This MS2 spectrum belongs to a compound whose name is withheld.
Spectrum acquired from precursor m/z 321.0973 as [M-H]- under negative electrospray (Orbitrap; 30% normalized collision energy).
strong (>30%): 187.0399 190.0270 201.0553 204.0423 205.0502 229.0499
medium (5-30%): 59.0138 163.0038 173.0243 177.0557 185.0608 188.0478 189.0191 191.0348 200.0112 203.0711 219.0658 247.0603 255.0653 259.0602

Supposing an [M-H]- ion, M works out to 321.0973 + 1.0073 = 322.1046 Da.
Mass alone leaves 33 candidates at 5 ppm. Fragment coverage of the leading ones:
C10H19N4O6P +1.1 ppm, 83%
C16H18O7 -2.1 ppm, 99%
C9H15FN6O6 +2.7 ppm, 96%
C7H17F3N6O3S +3.4 ppm, 93%
C9H18N6O5S -4.2 ppm, 87%
Note: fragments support C16H18O7 best. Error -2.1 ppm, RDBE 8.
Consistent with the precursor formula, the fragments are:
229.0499 C13H9O4-, loss of C3H8O3
205.0502 C11H9O4-, loss of C5H8O3
204.0423 C11H8O4-, loss of C5H9O3
201.0553 C12H9O3-, loss of C4H8O4
187.0399 C11H7O3-, loss of C5H10O4
Candidate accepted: CC1OC(CCO)CC2(O)C(=O)c3cccc(O)c3C(=O)C12O, C16H18O7.
Natural-product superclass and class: Polyketides / Naphthalenes / Naphthoquinones
Taxonomic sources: Streptomyces hebeiensis
